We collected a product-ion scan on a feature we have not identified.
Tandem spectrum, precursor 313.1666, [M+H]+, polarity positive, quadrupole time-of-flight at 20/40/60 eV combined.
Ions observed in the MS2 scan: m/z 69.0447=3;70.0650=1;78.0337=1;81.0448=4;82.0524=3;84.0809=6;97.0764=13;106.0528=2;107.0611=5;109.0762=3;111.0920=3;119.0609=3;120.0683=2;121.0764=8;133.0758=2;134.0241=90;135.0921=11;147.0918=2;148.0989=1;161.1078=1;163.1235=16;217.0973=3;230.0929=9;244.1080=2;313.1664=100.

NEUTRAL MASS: 312.1586
PRECURSOR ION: C17H21N4O2+
FORMULA: C17H20N4O2
GROUPS: amide; nitrile; piperidine; furan; imidazole
NAME: 4-[2-(1-ethyl-1H-imidazol-2-yl)piperidine-1-carbonyl]-5-methylfuran-2-carbonitrile
SMILES: CCn1ccnc1C1CCCCN1C(=O)c1cc(C#N)oc1C
